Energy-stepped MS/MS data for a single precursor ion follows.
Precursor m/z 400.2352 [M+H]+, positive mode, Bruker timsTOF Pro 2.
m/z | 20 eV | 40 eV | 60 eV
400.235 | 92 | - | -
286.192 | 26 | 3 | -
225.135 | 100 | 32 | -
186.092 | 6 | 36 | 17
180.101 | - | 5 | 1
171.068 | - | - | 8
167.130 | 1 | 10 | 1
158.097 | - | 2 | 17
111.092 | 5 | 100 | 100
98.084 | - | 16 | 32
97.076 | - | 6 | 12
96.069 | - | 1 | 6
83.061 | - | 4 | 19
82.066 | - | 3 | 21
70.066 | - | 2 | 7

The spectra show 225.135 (C10H17N4O2+) as the strongest signal at low energy, with 111.092 (C6H11N2+) taking its place at high energy.
- Assign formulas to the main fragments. 286.192 C17H24N3O+; 225.135 C10H17N4O2+; 186.092 C12H12NO+; 158.097 C11H12N+; 111.092 C6H11N2+; 98.084 C5H10N2+; 97.076 C5H9N2+; 83.061 C4H7N2+
- What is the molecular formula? C21H29N5O3
- Elucidated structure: COCc1noc(CN2CCN(CC(=O)N3c4ccccc4CCC3C)CC2)n1
